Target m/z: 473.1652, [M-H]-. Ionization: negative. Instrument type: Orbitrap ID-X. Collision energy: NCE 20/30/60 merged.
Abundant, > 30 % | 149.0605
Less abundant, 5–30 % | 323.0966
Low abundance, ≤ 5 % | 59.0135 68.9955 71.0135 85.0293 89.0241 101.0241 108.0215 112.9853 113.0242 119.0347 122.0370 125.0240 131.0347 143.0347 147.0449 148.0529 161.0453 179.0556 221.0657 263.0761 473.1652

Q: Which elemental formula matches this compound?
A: C21H30O12
Q: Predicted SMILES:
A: C=CCc1ccc(OC2OC(COC3OC(CO)C(O)C(O)C3O)C(O)C(O)C2O)c(O)c1
